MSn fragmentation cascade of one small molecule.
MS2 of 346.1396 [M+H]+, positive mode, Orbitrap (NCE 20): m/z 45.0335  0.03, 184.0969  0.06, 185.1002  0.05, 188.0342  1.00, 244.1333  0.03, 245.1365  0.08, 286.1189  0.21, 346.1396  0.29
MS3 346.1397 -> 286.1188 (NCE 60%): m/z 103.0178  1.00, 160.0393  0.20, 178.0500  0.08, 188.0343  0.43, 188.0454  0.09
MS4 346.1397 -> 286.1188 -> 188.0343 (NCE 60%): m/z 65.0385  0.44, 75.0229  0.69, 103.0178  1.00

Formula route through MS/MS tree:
C17H20N3O5+ -(C2H4O2)-> C15H16N3O3+ -(C5H10N2)-> C10H6NO3+
Question: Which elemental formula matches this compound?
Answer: C17H19N3O5
Question: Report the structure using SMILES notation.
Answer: COCC(=O)N1CCN(C(=O)c2ccc3c(c2)C(=O)N(C)C3=O)CC1
